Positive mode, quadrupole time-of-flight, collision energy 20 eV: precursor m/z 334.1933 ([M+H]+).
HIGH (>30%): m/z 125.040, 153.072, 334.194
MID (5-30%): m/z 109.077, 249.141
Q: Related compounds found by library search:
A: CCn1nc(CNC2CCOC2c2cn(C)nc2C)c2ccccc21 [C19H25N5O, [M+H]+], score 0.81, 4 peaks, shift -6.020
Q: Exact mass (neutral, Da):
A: 333.1853
Q: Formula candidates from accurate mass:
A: C18H24FN3O2 (+2.3 ppm), C21H23N3O (+5.7 ppm), C23H24FN (-9.8 ppm), C17H32ClNOS (-9.9 ppm); 28 CHNOPSFCl formulas within 10 ppm
Q: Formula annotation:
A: C18H24FN3O2
Q: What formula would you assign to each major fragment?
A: 153.072 C9H10FO+, 125.040 C7H6FO+, 109.077 C6H9N2+
Q: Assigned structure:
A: O1CCC(NCc2ccc(OCC)c(F)c2)C1c1cnn(C)c1C
